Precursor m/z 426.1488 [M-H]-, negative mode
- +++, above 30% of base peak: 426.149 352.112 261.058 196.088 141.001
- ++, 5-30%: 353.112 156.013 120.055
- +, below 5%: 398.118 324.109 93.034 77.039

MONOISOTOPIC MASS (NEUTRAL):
427.1566
Formulas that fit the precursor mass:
C22H25N3O4S (-1.2 ppm), C18H32F2NO2PS2 (-4.5 ppm), C14H29F3NO8P (-5.2 ppm), C14H27ClF5N5S (-8.2 ppm), C19H22N7O3P (+9.1 ppm); 167 CHNOPSFCl formulas within 10 ppm
Molecular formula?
C22H25N3O4S
Best-matching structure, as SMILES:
CCOC(=O)C(NS(=O)(=O)c1ccccc1)c1c(C)nn(Cc2ccccc2)c1C
Which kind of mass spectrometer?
Bruker timsTOF Pro 2
CE:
20/40/60 eV combined
Collision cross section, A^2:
214.1
